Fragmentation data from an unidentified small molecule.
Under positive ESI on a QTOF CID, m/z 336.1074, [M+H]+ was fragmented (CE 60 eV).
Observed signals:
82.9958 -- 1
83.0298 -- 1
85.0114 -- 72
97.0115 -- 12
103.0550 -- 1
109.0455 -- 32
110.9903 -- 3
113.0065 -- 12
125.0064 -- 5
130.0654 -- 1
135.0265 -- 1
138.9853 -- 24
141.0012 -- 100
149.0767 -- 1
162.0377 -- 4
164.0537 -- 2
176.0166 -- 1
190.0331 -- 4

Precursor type [M+H]+; M(neutral) = 336.1074 - 1.0073 = 335.1001 Da.
Mass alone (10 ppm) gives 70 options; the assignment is C17H18FNO3S, error +2.9 ppm, RDBE 9.
Taking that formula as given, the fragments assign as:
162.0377 C9H8NS+, loss of C8H11FO3
138.9853 C6H3O2S+, loss of C11H16FNO
109.0455 C7H6F+, loss of C10H13NO3S; fluorobenzyl
Fragment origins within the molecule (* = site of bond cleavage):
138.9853 *Cc1ccsc1C(=O)O
109.0455 *Cc1ccc(F)cc1
Output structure O=C(O)c1sccc1CN1CCC(O)(Cc2ccc(F)cc2)C1, formula C17H18FNO3S.
